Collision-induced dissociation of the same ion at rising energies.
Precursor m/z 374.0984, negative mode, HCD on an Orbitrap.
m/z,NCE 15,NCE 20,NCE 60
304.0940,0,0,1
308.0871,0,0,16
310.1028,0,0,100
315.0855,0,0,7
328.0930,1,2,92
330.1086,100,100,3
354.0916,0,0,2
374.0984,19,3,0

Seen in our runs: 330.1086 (C22H14F2N-) tops the low-energy scan, 310.1028 (C22H13FN-) tops the high-energy scan.
How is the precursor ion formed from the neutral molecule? [M-H]-. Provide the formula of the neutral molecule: C23H15F2NO2. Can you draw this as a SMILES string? Cc1c(-c2ccc(-c3ccccc3F)cc2)nc2ccc(F)cc2c1C(=O)O. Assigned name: Brequinar.
